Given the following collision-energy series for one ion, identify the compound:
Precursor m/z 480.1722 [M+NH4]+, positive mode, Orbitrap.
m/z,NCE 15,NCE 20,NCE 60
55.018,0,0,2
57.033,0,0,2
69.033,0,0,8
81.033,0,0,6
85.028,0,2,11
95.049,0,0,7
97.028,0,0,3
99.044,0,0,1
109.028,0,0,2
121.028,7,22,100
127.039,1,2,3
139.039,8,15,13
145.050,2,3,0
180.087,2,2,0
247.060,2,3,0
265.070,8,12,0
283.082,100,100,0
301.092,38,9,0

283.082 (C13H15O7+) rules the low-energy spectrum, and 121.028 (C7H5O2+) rules the high-energy one.
Q: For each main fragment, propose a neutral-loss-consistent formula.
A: 301.092 C13H17O8+, 283.082 C13H15O7+, 265.070 C13H13O6+, 139.039 C7H7O3+, 121.028 C7H5O2+, 85.028 C4H5O2+
Q: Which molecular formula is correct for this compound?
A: C19H26O13
Q: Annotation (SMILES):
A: O=C(OCC1OC(OC2(CO)OC(CO)C(O)C2O)C(O)C(O)C1O)c1ccc(O)cc1
Q: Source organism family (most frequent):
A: Bignoniaceae
